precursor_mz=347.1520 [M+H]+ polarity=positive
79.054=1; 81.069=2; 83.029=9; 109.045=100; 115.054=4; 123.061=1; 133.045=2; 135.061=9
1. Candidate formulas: C17H19FN4O3 (+1.7 ppm), C17H22N4O2S (-4.7 ppm), C11H21F3N4O5 (-4.9 ppm), C12H25F2N2O5P (-6.3 ppm); 71 CHNOPSFCl formulas within 10 ppm
2. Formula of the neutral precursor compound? C17H19FN4O3
3. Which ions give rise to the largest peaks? 135.061 C9H8F+, 115.054 C9H7+, 109.045 C7H6F+
4. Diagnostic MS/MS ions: 109.045 = fluorobenzyl
5. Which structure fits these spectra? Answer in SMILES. n1nc(C(=O)O)cn1CC(=O)NC(c1ccccc1F)C1CCCC1
6. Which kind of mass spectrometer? Bruker timsTOF Pro 2
7. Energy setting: 60 eV
8. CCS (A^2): 190.2
